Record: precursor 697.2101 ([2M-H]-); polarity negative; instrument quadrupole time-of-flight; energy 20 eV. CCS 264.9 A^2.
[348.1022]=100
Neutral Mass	349.1096
Formula	C16H19N3O4S
Fragments	348.1022 C16H18N3O4S-
